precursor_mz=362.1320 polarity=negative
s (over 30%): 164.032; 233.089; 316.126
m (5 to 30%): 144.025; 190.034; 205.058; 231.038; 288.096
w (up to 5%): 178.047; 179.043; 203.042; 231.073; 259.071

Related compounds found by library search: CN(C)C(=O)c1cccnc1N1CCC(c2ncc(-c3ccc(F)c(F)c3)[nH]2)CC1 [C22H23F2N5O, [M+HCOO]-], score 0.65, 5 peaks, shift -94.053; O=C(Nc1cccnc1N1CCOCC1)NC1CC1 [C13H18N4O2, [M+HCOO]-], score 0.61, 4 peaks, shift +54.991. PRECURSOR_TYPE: [M+HCOO]-. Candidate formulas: C17H17F2N3O (-0.5 ppm), C9H19ClF3N7 (-1.4 ppm), C12H23N5OS2 (-1.9 ppm), C11H20ClN7O2 (-9.2 ppm); 42 CHNOPSFCl formulas within 10 ppm. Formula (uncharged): C17H17F2N3O. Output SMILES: O=C(NC1CC1)C1CCCN1c1ccnc2c(F)cc(F)cc12. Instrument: Bruker timsTOF Pro 2. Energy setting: stepped 20/40/60 eV. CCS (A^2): 183.2.
